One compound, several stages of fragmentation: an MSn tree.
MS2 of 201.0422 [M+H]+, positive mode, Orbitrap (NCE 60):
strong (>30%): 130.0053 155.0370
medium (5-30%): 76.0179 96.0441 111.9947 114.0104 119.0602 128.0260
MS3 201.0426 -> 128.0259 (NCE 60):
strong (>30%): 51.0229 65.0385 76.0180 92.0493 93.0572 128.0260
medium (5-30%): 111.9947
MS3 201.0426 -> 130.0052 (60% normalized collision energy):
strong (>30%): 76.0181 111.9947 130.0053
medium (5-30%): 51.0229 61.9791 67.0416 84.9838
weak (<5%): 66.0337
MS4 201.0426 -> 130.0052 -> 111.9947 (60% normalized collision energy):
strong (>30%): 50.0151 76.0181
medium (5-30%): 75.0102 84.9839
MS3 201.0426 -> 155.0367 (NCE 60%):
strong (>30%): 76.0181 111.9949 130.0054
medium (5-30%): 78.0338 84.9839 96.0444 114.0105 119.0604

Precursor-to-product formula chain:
C8H10ClN2O2+ -(CH2O2)-> C7H8ClN2+
FORMULA: C8H9ClN2O2
SMILES: CN(CC(=O)O)c1ccc(Cl)cn1
